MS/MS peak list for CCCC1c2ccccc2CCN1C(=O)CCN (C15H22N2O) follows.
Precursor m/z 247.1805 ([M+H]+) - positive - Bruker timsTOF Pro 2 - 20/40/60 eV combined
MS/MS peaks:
91.055 19 C7H7+
105.070 4 C8H9+
115.055 26 C9H7+
117.070 100 C9H9+
129.070 6 C10H9+
131.086 5 C10H11+
134.097 3 C9H12N+
159.117 36 C12H15+
176.144 35 C12H18N+
218.154 9 C14H20NO+
230.154 32 C15H20NO+
247.181 42 C15H23N2O+
